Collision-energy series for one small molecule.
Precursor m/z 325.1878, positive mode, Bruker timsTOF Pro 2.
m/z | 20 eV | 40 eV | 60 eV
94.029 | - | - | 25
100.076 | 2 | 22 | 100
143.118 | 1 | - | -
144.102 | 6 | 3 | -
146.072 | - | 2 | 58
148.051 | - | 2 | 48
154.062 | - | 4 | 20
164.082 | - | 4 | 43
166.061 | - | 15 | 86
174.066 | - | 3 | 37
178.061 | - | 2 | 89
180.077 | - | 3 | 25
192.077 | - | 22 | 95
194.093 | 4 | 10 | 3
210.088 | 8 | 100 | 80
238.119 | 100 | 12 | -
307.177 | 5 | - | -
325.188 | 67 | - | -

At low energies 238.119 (C11H16N3O3+) dominates the spectrum; 100.076 (C5H10NO+) does so at high energies.
- Which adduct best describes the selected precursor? [M+H]+
- Which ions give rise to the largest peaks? 238.119 C11H16N3O3+, 210.088 C9H12N3O3+, 192.077 C9H10N3O2+, 180.077 C8H10N3O2+, 178.061 C8H8N3O2+, 174.066 C9H8N3O+, 166.061 C7H8N3O2+, 164.082 C8H10N3O+
- Top-ranked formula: C15H24N4O4
- Candidate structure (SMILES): CCOC(=O)c1cnc(NC(CO)CN2CCOCC2)nc1C
- Chemical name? ethyl 2-{[1-hydroxy-3-(morpholin-4-yl)propan-2-yl]amino}-4-methylpyrimidine-5-carboxylate
